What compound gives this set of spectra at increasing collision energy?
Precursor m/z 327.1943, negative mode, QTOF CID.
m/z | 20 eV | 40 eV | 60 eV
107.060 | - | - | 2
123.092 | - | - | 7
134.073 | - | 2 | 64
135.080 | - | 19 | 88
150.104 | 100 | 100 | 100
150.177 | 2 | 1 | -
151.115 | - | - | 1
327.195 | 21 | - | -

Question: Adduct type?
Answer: [M-H]-
Question: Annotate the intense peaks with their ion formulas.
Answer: 150.104 C8H12N3-, 134.073 C7H8N3-
Question: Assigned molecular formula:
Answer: C17H24N6O
Question: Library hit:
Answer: 1-(2-tert-butylpyrimidin-5-yl)-3-{[2-(dimethylamino)pyridin-3-yl]methyl}urea
Question: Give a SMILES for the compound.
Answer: CC(C)(C)c1ncc(NC(=O)NCc2cccnc2N(C)C)cn1
